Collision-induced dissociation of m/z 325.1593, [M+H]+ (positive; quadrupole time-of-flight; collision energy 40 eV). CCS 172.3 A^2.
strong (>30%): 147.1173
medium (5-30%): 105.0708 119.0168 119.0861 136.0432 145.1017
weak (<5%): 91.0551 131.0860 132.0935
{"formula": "C16H24N2O3S", "smiles": "Cc1cc(C)c(CCNC(=O)NCC2CS(=O)(=O)C2)c(C)c1"}
